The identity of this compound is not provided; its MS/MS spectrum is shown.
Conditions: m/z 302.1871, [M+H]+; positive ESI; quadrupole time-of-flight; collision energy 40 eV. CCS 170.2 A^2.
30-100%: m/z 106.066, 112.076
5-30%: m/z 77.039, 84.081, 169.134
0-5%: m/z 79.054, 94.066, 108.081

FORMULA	C17H23N3O2
SMILES	O=C(NC1CC1)C1CCN(C(=O)CNc2ccccc2)CC1
